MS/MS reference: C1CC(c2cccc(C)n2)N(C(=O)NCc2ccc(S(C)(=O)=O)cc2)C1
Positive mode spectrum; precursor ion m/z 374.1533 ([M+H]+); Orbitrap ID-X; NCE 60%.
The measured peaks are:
189.1024	26
163.1230	39
146.0964	52
144.0808	13
134.0964	44
133.0886	13
132.0808	13
131.0729	25
120.0807	4
107.0729	5
94.0650	100
70.0650	20
